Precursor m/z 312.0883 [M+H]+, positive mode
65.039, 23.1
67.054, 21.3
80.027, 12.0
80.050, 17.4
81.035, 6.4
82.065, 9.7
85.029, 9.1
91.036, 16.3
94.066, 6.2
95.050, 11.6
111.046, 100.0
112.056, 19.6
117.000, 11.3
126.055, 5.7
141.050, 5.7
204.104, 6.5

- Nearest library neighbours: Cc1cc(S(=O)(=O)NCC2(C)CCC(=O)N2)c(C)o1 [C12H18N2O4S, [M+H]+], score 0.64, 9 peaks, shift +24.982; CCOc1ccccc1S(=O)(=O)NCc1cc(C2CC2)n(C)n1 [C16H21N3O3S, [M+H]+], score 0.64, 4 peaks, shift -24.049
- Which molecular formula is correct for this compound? C12H16F3NO3S
- Assigned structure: Cc1cc(S(=O)(=O)N2CC(C)(CC(F)(F)F)C2)c(C)o1
- Which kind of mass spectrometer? Bruker timsTOF Pro 2
- Collision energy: 60 eV
- CCS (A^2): 160.2
